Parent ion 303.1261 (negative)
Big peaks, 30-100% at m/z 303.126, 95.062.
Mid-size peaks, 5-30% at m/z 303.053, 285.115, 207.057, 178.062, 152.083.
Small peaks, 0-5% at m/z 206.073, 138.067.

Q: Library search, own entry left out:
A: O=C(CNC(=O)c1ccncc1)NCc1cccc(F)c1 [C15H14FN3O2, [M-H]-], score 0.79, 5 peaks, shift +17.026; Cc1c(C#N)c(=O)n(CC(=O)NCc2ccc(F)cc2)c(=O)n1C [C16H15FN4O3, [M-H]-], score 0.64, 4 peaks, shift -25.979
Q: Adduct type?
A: [M-H]-
Q: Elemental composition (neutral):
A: C15H17FN4O2
Q: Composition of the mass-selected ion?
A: C15H16FN4O2-
Q: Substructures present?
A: amide; benzene ring; pyrimidine; aryl fluoride
Q: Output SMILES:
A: Cc1nc(N)n(CC(=O)NCc2ccc(F)cc2)c(=O)c1C
Q: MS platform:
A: Orbitrap ID-X
Q: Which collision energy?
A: 20% (normalized)
